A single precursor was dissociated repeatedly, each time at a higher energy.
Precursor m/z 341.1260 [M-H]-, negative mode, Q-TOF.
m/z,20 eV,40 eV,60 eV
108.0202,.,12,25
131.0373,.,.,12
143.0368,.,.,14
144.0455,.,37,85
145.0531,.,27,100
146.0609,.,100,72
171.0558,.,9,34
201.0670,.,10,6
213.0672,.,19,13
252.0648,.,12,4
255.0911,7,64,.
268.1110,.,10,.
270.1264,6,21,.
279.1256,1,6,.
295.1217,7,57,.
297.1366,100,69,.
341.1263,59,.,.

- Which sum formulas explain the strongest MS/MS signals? 297.1366 C16H17N4O2-; 295.1217 C16H15N4O2-; 270.1264 C15H16N3O2-; 268.1110 C15H14N3O2-; 255.0911 C13H11N4O2-; 171.0558 C10H7N2O-; 146.0609 C9H8NO-; 144.0455 C9H6NO-
- What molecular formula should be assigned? C17H18N4O4
- Which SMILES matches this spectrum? CC(C)(C(=O)O)n1cc(NC(=O)c2ccc3c(c2)CCC(=O)N3)cn1
